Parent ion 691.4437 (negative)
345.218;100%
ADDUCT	[2M-H]-
FORMULA	C20H30N2O3
INSTRUMENT	Bruker timsTOF Pro 2
COLLISION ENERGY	40 eV
CCS	264.3
